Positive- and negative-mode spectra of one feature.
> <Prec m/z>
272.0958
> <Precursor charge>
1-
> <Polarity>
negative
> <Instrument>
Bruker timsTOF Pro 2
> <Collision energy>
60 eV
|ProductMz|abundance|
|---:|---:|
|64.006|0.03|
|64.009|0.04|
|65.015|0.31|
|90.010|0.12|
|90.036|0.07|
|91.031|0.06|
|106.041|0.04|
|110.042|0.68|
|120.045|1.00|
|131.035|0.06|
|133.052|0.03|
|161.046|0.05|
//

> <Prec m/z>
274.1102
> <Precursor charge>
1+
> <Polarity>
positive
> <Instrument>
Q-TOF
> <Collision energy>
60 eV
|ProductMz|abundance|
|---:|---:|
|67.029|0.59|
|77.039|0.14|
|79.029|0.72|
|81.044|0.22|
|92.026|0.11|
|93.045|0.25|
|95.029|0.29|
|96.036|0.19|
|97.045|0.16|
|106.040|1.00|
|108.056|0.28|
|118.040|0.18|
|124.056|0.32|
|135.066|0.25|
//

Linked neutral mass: 273.1031 from 272.0958 as [M-H]-, 273.1029 from 274.1102 as [M+H]+
- Composition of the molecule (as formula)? C13H12FN5O
- Label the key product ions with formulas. from the [M-H]- precursor, 161.046 C7H5N4O-, 131.035 C6H3N4-, 120.045 C7H6NO-, 110.042 C6H5FN-, 90.010 C4N3-
- Can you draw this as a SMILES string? Cc1nn(CC(=O)Nc2ccc(F)cc2)c(N)c1C#N
